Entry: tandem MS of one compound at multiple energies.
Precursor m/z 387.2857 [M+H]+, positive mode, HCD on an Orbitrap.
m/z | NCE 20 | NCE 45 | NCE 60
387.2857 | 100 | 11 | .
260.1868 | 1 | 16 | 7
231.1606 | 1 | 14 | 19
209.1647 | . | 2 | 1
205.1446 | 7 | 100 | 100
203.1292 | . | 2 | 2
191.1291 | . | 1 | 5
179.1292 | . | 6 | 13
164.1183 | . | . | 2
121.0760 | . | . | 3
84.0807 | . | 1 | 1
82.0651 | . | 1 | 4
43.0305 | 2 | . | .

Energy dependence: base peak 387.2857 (C21H35N6O+) at low CE -> 205.1446 (C11H17N4+) at high CE.
Q: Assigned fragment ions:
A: 260.1868 C14H22N5+, 231.1606 C13H19N4+, 205.1446 C11H17N4+, 179.1292 C9H15N4+
Q: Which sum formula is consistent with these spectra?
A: C21H34N6O
Q: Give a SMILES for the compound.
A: Cc1nc(N2CCCC2)cc(N2CCN(CC(=O)N3CCCCCC3)CC2)n1
